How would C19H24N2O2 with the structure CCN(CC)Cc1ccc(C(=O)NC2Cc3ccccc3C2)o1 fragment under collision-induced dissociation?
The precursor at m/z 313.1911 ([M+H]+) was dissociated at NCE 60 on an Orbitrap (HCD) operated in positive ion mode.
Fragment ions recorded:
* m=51.0227 i=11 C4H3+
* m=53.0384 i=26 C4H5+
* m=68.0492 i=7 C4H6N+
* m=79.0175 i=62 C5H3O+
* m=81.0331 i=100 C5H5O+
* m=82.0648 i=7 C5H8N+
* m=83.0488 i=4 C5H7O+
* m=96.0440 i=46 C5H6NO+
* m=97.0279 i=3 C5H5O2+
* m=115.0538 i=5 C9H7+
* m=116.0616 i=7 C9H8+
* m=117.0693 i=3 C9H9+
* m=124.0389 i=43 C6H6NO2+
* m=130.0648 i=5 C9H8N+
* m=158.0599 i=2 C10H8NO+
* m=160.0392 i=2 C9H6NO2+
